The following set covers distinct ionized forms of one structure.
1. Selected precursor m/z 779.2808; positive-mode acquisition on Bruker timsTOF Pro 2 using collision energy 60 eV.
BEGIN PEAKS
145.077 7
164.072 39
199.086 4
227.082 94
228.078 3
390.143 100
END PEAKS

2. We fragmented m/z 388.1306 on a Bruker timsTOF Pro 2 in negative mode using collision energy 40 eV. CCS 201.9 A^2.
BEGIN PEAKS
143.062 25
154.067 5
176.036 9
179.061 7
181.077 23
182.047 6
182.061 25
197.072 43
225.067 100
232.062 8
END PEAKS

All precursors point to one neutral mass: 389.1368 from 779.2808 as [2M+H]+; 389.1379 from 388.1306 as [M-H]-.
- Empirical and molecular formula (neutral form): C22H19N3O4
- Assign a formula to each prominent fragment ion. from the [2M+H]+ precursor, 390.143 C22H20N3O4+; 227.082 C13H11N2O2+; 199.086 C12H11N2O+; 164.072 C9H10NO2+; 145.077 C9H9N2+
- SMILES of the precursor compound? O=C(Nc1cccc2ncccc12)C1CC(=O)N(c2ccc3c(c2)OCCO3)C1
